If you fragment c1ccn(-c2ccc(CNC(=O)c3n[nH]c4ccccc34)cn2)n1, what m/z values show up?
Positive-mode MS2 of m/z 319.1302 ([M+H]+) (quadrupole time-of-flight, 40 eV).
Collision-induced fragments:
77.0383	2	C6H5+
103.0548	3
104.0499	2
131.0609	12
144.0557	3	C8H6N3+
145.0402	12	C8H5N2O+
158.0718	100	C9H8N3+
175.0980	6	C9H11N4+
201.0772	4	C10H9N4O+
CCS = 178.8
